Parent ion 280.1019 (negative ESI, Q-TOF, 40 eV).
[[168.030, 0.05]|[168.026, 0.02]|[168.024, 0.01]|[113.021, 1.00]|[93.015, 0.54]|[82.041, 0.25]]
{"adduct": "[M-H]-", "candidate_formulas": "C14H17ClFN3 (-1.2 ppm), C12H13F2N5O (+1.3 ppm), C9H14F3N5O2 (-2.8 ppm); 19 CHNOPSFCl formulas within 10 ppm", "formula": "C12H13F2N5O", "fragments": "113.021 C6H3F2-, 82.041 C3H4N3-", "smiles": "Cn1ncnc1CNC(=O)NCc1cc(F)cc(F)c1"}
